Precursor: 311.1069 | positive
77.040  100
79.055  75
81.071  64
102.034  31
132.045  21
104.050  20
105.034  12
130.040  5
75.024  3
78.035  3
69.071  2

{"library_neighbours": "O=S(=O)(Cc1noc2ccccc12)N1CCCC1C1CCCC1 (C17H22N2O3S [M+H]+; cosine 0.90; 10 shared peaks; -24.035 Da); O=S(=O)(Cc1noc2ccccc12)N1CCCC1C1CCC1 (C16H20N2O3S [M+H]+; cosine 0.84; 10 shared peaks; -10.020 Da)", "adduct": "[M+H]+", "formula": "C14H18N2O4S", "smiles": "O=S(=O)(Cc1noc2ccccc12)NC1CCCOCC1", "instrument": "Bruker timsTOF Pro 2", "collision_energy": "60 eV", "ccs": "164.7"}
